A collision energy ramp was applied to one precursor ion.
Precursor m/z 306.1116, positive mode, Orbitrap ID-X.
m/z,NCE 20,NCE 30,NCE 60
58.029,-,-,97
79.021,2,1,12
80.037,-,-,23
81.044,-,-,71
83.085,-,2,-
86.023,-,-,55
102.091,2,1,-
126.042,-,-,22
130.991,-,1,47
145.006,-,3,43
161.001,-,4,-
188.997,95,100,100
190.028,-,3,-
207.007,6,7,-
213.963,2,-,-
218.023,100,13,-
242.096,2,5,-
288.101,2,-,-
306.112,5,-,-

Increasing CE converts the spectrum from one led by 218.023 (C6H8N3O4S+) to one led by 188.997 (C5H5N2O4S+).
Precursor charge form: [M+H]+. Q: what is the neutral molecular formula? C11H19N3O5S. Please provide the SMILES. CC(C)C(C)(O)CNS(=O)(=O)c1cnn(CC(=O)O)c1.
